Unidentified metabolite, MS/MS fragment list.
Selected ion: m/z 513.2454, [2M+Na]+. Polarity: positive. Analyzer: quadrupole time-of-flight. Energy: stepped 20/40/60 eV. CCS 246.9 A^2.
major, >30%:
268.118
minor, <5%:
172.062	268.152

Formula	C12H15N5O
Smiles	c1nc2nc(C)cc(NC3C=CC(CO)C3)n2n1
